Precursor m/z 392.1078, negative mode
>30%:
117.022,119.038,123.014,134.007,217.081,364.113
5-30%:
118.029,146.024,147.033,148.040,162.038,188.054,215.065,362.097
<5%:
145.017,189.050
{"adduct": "[M-H]-", "neutral_mass": "393.1147", "formula": "C21H19N3O3S", "precursor_ion": "C21H18N3O3S-", "rdbe": "14", "smiles": "c1ccc2sc(C3CCN(C(=O)c4ccc5c(c4)NC(=O)CO5)CC3)nc2c1", "instrument": "Bruker timsTOF Pro 2", "collision_energy": "60 eV", "ccs": "207.6"}
